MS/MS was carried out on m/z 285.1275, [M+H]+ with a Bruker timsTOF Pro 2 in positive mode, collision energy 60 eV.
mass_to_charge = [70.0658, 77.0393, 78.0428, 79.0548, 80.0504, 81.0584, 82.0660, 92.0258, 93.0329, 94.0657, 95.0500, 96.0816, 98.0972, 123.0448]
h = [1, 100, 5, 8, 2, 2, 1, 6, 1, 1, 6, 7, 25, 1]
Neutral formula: C13H20N2O3S
Please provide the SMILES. O(C)c1ccccc1S(=O)(=O)NCCC1CCNC1
Chemical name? 2-methoxy-N-[2-(pyrrolidin-3-yl)ethyl]benzene-1-sulfonamide
